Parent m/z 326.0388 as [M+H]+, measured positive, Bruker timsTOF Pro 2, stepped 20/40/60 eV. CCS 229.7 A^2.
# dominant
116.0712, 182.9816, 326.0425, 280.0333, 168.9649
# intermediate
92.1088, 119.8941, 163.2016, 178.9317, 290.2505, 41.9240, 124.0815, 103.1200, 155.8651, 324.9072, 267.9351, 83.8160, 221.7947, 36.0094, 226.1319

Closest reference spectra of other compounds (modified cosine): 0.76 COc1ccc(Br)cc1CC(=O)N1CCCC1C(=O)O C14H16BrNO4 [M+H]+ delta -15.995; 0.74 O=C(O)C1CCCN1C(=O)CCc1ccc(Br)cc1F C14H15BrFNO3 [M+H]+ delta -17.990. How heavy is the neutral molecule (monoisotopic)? 325.0314. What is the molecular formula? C14H16BrNO3. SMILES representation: N1(C(=O)CCc2cccc(Br)c2)CCCC1C(=O)O.
